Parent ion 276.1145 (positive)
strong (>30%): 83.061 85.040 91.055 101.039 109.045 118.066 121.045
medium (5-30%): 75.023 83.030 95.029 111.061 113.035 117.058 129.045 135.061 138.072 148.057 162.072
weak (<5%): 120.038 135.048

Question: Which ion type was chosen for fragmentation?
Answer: [M+H]+
Question: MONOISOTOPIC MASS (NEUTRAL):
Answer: 275.1070
Question: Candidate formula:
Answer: C14H14FN3O2
Question: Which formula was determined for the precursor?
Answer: C14H15FN3O2+
Question: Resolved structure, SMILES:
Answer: N#CCCC1NC(=O)C(Cc2cccc(F)c2)NC1=O
Question: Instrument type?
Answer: Bruker timsTOF Pro 2
Question: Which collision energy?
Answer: 60 eV
Question: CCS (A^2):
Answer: 160.4
